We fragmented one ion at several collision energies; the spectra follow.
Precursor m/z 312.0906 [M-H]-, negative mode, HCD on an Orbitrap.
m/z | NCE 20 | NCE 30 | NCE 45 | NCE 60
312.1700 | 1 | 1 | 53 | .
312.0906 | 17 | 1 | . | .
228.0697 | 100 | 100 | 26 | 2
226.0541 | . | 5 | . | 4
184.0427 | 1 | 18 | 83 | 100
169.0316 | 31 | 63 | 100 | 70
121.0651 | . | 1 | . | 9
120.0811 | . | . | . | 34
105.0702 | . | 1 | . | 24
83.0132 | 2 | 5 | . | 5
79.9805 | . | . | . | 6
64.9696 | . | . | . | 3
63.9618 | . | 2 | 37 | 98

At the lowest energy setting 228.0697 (C10H14NO3S-) is the base peak; at the highest, 184.0427 (C8H10NO2S-) is.
{"fragments": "228.0697 C10H14NO3S-; 184.0427 C8H10NO2S-; 105.0702 C8H9-; 63.9618 O2S-", "formula": "C14H19NO5S", "smiles": "c1(S(=O)(=O)N2CCOC(CC(=O)O)C2)ccc(C)c(C)c1"}
